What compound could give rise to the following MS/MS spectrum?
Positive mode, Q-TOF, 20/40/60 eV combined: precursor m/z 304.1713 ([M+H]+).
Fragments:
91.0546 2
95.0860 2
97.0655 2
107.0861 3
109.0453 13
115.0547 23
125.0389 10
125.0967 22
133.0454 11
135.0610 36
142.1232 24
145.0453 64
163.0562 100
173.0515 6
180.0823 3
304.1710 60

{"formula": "C18H22FNO2", "smiles": "C1(NC(=O)C2CC2c2ccc(F)cc2)C2CCOC2C1(C)C"}
